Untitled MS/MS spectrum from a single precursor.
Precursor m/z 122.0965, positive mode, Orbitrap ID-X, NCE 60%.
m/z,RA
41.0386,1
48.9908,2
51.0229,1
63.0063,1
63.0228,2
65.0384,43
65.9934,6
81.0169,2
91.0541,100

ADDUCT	[M+H]+
FORMULA	C8H11N
NAME	N-methylbenzylamine
SMILES	CNCc1ccccc1
